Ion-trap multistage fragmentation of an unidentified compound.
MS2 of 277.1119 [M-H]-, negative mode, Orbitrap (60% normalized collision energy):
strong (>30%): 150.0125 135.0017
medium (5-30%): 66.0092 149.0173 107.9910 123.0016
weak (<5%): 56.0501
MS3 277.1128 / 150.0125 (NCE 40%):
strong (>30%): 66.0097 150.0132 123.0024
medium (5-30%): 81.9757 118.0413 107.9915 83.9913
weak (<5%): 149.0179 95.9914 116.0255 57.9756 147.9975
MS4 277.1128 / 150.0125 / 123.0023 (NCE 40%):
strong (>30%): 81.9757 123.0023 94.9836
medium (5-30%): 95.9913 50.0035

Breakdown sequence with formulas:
C13H17N4OS-, minus C7H13NO gives C6H4N3S-, minus CHN gives C5H3N2S-
What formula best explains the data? C13H18N4OS. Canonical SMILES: c1(NC(C)C(=O)NC(C)(C)C)ncnc2ccsc12.
